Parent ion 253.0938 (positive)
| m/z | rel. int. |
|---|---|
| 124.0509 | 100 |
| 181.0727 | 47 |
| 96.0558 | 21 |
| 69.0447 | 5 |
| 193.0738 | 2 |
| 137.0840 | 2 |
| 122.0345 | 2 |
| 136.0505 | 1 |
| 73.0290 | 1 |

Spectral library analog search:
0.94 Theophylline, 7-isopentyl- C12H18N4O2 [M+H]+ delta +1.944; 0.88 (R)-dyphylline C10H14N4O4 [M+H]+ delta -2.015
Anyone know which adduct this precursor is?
[M+H]+
What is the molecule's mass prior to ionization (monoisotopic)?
252.0859
Which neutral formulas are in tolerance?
C10H12N4O4 (+2.7 ppm), C8H17N2O5P (-3.9 ppm), C9H16O8 (+8.0 ppm); 18 CHNOPSFCl formulas within 10 ppm
Give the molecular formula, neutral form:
C10H12N4O4
Annotate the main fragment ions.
181.0727 C7H9N4O2+
Predicted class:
Imidazopyrimidines
SMILES:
Cn1c(=O)c2c(ncn2CCC(=O)O)n(C)c1=O
Which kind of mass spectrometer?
Bruker timsTOF Pro 2
CE:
40 eV
Collision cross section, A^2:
153.4
